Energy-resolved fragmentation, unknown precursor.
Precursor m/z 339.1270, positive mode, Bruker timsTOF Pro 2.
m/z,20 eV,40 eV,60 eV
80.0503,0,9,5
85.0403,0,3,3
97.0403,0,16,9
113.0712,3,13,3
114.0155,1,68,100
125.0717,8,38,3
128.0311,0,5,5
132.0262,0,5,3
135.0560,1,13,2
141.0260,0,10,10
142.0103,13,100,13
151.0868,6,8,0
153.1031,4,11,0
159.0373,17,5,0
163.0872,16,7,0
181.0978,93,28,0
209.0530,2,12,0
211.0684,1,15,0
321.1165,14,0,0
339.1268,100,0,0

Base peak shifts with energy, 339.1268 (C15H17F2N4O3+) first, then 114.0155 (C5H2F2N+) at the top of the ramp.
Adduct	[M+H]+
Fragments	321.1165 C15H15F2N4O2+; 211.0684 C10H9F2N2O+; 209.0530 C10H7F2N2O+; 159.0373 C6H5F2N2O+; 142.0103 C6H2F2NO+; 114.0155 C5H2F2N+; 113.0712 C5H9N2O+
Formula	C15H16F2N4O3
Smiles	CCn1cc(OC2COCC2NC(=O)c2ncc(F)cc2F)cn1
